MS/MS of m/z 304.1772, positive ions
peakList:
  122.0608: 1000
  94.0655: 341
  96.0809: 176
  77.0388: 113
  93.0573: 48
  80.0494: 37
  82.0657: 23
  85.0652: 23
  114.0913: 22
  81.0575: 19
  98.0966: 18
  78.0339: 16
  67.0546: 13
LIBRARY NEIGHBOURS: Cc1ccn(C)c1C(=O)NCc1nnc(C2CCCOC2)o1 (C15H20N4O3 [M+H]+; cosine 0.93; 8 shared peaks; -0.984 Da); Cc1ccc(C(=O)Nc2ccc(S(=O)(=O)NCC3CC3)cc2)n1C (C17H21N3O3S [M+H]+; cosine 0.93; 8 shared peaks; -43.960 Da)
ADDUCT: [M+H]+
FORMULA: C15H21N5O2
FRAGMENTS: 122.0608 C7H8NO+, 96.0809 C6H10N+, 94.0655 C6H8N+, 93.0573 C6H7N+, 80.0494 C5H6N+, 77.0388 C6H5+
GROUPS: amide, alcohol, piperidine
SMILES: Cc1cc(C)c(C(=O)N2CCCC(O)(Cn3ccnn3)C2)[nH]1
INSTRUMENT: Bruker timsTOF Pro 2
COLLISION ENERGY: 60 eV
CCS: 169.2
